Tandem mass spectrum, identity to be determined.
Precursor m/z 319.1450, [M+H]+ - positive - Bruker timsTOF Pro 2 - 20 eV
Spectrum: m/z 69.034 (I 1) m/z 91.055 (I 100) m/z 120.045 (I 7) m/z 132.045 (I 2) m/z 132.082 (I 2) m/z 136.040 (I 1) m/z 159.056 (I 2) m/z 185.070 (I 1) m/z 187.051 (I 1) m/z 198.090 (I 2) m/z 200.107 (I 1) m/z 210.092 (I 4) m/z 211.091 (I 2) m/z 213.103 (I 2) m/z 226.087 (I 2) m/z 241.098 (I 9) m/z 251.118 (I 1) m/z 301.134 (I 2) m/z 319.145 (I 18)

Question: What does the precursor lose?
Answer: C6H6 (benzene) to 241.098
Question: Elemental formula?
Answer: C20H18N2O2
Question: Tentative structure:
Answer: O=C(Nc1ccccc1Cc1ccccc1)c1cc(C2CC2)on1
